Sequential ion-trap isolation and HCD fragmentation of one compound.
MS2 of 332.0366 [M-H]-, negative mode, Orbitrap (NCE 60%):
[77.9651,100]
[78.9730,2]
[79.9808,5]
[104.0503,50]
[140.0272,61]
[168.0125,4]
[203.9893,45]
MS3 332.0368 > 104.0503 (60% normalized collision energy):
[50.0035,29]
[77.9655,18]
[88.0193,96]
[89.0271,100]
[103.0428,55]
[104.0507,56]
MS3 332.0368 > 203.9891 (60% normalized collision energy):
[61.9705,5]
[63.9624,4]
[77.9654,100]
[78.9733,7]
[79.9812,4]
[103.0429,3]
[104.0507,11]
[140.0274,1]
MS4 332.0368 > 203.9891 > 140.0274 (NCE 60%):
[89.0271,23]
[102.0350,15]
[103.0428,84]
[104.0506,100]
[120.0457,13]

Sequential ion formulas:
C13H15ClNO5S- -(C6H8O3)-> C7H7ClNO2S-
Formula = C13H16ClNO5S
Smiles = Cc1ccc(Cl)c(S(=O)(=O)NC2(CC(=O)O)CCOC2)c1
Name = 2-[3-(2-chloro-5-methylbenzenesulfonamido)oxolan-3-yl]acetic acid
